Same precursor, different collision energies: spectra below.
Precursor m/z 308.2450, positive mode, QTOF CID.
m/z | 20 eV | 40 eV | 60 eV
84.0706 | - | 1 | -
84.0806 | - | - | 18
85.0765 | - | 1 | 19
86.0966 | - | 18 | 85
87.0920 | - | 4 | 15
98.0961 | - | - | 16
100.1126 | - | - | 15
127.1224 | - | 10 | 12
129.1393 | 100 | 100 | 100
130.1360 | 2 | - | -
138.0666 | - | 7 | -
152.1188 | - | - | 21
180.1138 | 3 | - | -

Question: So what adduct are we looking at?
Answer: [M+H]+
Question: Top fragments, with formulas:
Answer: 152.1188 C8H14N3+; 129.1393 C7H17N2+; 127.1224 C7H15N2+; 100.1126 C6H14N+; 98.0961 C6H12N+; 87.0920 C4H11N2+; 86.0966 C5H12N+; 85.0765 C4H9N2+
Question: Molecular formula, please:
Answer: C16H29N5O
Question: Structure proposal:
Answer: CCCN1CCN(C(=O)Nc2c(C)nn(C(C)C)c2C)CC1
